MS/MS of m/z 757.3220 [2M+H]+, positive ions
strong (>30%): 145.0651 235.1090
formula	C22H22N2O4
precursor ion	C44H45N4O8+
smiles	CC(NC(=O)COc1cccc(N2CCCC2=O)c1)c1cc2ccccc2o1
instrument	Bruker timsTOF Pro 2
collision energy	40 eV
ccs	256.2
